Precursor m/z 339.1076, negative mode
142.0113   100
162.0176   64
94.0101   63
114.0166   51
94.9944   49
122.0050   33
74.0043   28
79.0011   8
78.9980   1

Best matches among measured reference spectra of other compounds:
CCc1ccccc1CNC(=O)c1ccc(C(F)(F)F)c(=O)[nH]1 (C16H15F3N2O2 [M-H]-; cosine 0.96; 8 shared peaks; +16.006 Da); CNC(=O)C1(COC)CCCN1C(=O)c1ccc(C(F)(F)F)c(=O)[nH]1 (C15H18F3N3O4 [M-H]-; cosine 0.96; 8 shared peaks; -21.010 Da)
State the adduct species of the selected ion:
[M-H]-
Which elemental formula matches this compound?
C15H15F3N4O2
Neutral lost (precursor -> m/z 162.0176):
C9H11N3O
What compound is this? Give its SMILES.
c1cnc(N(C)C)c(CNC(=O)c2ccc(C(F)(F)F)c(=O)[nH]2)c1
Instrument:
Bruker timsTOF Pro 2
Collision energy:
60 eV
CCS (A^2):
181.4
